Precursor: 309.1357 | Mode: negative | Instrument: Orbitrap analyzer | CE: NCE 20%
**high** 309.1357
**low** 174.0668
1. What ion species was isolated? [M-H]-
2. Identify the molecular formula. C17H18N4O2
3. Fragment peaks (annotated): 174.0668 C9H8N3O-
4. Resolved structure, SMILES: CCOc1ncccc1CN(C)C(=O)c1ccc2nc[nH]c2c1
5. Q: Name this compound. N-[(2-ETHOXYPYRIDIN-3-YL)METHYL]-N-METHYL-1H-1,3-BENZODIAZOLE-5-CARBOXAMIDE
